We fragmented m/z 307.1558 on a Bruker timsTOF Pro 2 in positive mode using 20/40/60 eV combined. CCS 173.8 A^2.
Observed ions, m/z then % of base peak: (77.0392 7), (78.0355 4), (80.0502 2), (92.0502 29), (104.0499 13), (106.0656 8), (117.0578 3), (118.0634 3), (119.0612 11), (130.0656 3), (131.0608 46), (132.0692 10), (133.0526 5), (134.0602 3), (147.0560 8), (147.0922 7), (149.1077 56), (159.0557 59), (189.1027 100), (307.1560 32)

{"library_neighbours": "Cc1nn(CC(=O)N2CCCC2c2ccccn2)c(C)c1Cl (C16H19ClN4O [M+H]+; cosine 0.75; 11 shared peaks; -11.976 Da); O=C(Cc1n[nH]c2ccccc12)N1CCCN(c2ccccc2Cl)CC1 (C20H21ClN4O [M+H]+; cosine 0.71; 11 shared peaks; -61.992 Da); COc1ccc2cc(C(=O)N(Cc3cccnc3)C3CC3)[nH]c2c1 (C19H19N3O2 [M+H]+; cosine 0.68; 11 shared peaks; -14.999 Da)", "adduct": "[M+H]+", "formula": "C18H18N4O", "smiles": "O=C(Cn1cnc2ccccc21)N(Cc1ccccn1)C1CC1", "name": "2-(1H-1,3-benzodiazol-1-yl)-N-cyclopropyl-N-[(pyridin-2-yl)methyl]acetamide"}
